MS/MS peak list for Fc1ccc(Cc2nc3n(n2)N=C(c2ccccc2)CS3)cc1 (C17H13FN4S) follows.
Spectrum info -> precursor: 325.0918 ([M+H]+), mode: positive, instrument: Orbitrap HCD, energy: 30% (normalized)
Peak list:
above 30% of base peak: 222.050 [C10H9FN3S+] | 5-30%: 135.048 163.067 240.060 325.092 [C17H14FN4S+] | below 5%: 109.045 [C7H6F+] 117.057 190.043 [C9H8N3S+] 193.023 [C9H6FN2S+] 210.050 [C9H9FN3S+]
